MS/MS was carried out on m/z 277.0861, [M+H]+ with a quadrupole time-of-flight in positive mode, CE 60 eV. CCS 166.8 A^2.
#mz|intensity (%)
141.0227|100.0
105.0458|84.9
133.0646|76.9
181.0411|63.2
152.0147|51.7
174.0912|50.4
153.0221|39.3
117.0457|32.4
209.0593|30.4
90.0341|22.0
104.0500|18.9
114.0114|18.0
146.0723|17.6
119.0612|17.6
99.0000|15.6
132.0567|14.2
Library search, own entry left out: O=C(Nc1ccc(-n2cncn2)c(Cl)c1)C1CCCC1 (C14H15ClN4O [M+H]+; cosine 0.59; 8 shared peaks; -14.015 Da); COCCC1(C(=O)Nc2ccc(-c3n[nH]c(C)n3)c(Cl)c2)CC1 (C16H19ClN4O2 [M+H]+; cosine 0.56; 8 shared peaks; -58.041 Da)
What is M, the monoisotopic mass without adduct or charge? 276.0778
Formula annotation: C13H13ClN4O
Write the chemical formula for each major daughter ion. 209.0593 C9H10ClN4+, 90.0341 C6H4N+
Structure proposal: Cc1nc(-c2ccc(NC(=O)C3CC3)cc2Cl)n[nH]1
